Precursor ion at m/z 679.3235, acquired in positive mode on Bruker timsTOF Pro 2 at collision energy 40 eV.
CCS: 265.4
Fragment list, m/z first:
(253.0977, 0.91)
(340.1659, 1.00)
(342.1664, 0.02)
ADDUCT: [2M+H]+
FORMULA: C19H21N3O3
NAME: 5-methyl-N-[2-methyl-5-(morpholine-4-carbonyl)phenyl]pyridine-3-carboxamide
SMILES: O1CCN(C(=O)c2ccc(C)c(NC(=O)c3cncc(C)c3)c2)CC1
